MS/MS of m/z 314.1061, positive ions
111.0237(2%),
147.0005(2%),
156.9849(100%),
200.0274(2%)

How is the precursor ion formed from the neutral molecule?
[M+H]+
Which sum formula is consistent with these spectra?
C14H17ClFN3O2
Canonical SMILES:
CCNC(=O)N1CCN(C(=O)c2cc(Cl)ccc2F)CC1
Instrument:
Orbitrap ID-X
CE:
60% (normalized)
